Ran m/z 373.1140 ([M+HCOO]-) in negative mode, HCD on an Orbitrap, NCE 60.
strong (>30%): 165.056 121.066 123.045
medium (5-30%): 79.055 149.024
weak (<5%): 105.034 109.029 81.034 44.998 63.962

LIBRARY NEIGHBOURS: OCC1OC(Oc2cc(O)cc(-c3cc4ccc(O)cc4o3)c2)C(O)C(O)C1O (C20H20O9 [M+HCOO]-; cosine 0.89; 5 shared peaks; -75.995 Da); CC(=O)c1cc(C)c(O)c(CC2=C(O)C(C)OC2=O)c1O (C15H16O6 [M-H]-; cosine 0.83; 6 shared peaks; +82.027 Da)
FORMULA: C15H20O8
SMILES: CC(=O)c1c(C)cc(OC2OC(CO)C(O)C(O)C2O)cc1O
